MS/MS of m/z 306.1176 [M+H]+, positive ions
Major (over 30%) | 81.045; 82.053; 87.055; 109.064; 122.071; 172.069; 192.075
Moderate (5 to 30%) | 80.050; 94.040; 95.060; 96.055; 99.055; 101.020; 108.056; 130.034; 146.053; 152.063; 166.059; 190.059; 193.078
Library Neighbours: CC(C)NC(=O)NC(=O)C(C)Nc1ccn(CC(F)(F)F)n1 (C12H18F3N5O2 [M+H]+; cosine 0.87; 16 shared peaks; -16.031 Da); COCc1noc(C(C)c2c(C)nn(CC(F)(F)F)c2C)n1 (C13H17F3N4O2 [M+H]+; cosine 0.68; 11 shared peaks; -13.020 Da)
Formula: C11H14F3N5O2
Fragments: 192.075 C7H9F3N3+, 122.071 C6H8N3+, 87.055 C3H7N2O+
Smiles: c1cn(CC(F)(F)F)nc1NC(C)C(=O)N1CCNC1=O
Instrument: Bruker timsTOF Pro 2
Collision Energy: 60 eV
Ccs: 159.2
